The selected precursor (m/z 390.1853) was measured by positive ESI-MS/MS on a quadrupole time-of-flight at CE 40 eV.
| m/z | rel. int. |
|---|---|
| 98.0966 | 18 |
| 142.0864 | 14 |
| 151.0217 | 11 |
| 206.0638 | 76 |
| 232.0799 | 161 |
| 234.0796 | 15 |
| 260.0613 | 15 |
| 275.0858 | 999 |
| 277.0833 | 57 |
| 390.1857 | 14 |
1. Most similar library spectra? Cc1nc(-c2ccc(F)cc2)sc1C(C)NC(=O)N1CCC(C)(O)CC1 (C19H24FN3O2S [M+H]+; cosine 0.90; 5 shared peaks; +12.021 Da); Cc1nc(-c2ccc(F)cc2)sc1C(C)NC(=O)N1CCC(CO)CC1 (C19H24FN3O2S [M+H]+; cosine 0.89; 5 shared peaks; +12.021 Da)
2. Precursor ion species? [M+H]+
3. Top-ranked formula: C20H27N3O3S
4. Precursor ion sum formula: C20H28N3O3S+
5. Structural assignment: COc1ccc(-c2nc(C)c(C(C)NC(=O)N3CCC(C)(O)CC3)s2)cc1
6. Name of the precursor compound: 4-hydroxy-N-{1-[2-(4-methoxyphenyl)-4-methyl-1,3-thiazol-5-yl]ethyl}-4-methylpiperidine-1-carboxamide
